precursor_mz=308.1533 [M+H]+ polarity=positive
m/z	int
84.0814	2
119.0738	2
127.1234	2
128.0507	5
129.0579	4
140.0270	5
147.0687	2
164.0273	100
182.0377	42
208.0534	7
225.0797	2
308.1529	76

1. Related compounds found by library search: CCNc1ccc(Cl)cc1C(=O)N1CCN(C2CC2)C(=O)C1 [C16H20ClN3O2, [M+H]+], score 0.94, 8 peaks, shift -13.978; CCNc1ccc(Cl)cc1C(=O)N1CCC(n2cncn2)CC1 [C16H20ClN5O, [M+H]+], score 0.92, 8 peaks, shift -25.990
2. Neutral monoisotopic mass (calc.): 307.1451
3. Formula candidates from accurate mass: C9H21F4N5S (+2.1 ppm), C14H21N5OS (-2.1 ppm), C8H20F3N5O4 (-2.3 ppm), C16H22ClN3O (+2.9 ppm), C13H22FNO6 (+9.5 ppm); 24 CHNOPSFCl formulas within 10 ppm
4. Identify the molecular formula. C16H22ClN3O
5. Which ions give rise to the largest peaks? 208.0534 C11H11ClNO+; 182.0377 C9H9ClNO+; 164.0273 C9H7ClN+; 140.0270 C7H7ClN+; 128.0507 C9H6N+
6. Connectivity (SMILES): CCNc1ccc(Cl)cc1C(=O)N1CCN2CCC1CC2
7. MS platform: Bruker timsTOF Pro 2
8. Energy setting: stepped 20/40/60 eV
9. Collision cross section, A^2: 179.0
